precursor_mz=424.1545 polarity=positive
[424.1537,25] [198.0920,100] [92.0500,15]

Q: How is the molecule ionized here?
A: [M+H]+
Q: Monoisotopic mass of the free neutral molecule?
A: 423.1462
Q: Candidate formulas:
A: C22H22ClN5O2 (+2.4 ppm), C14H32Cl2N3O5P (+3.7 ppm), C12H25F3N5O6P (-5.3 ppm), C21H26ClNO6 (+5.6 ppm); 174 CHNOPSFCl formulas within 10 ppm
Q: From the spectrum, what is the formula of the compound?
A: C22H22ClN5O2
Q: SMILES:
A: O=C(NCc1ccc(OCc2cccnc2)cc1)c1nc(N2CCCC2)ncc1Cl
Q: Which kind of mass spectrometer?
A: Bruker timsTOF Pro 2
Q: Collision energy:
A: 20 eV
Q: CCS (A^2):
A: 198.5
